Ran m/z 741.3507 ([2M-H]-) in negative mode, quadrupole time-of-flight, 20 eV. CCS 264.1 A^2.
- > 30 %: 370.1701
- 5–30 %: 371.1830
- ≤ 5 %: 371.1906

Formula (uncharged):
C19H25N5OS
Precursor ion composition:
C38H49N10O2S2-
Identify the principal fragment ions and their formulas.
370.1701 C19H24N5OS-
